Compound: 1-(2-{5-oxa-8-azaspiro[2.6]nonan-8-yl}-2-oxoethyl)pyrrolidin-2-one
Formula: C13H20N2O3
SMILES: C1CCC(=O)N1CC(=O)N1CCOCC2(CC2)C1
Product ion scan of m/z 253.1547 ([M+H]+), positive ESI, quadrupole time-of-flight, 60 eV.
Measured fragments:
68.0502,0.09 <C4H6N+>
69.0340,0.31 <C4H5O+>
70.0655,0.66 <C4H8N+>
98.0603,1.00 <C5H8NO+>
